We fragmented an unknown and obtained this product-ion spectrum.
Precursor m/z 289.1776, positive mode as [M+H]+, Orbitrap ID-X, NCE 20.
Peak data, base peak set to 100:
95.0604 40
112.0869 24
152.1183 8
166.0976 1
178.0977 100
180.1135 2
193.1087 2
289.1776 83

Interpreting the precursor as [M+H]+ gives M = 289.1776 - 1.0073, i.e. 288.1703 Da.
Only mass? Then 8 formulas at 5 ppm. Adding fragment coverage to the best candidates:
C14H20N6O +1.6 ppm, 100%
C11H21FN6O2 -2.4 ppm, 42%
C12H25N4O2P -4.1 ppm, 42%
C14H20N6O (+1.6 ppm, RDBE 8) gives the best fit to the product ions.
Sub-formulas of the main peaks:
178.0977 C9H12N3O+, loss of C5H9N3
152.1183 C8H14N3+, loss of C6H7N3O
112.0869 C5H10N3+, loss of C9H11N3O
95.0604 C5H7N2+, loss of C9H14N4O
Final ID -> Cn1cc(CNC(=O)Nc2cnc(C(C)(C)C)nc2)cn1 | C14H20N6O
